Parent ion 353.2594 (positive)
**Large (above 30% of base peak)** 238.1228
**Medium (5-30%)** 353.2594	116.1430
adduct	[M]+
formula	C23H33N2O+
smiles	CC(C)[N+](C)(CCC(C(N)=O)(c1ccccc1)c1ccccc1)C(C)C
name	isopropamide
instrument	Orbitrap ID-X
collision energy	NCE 20%
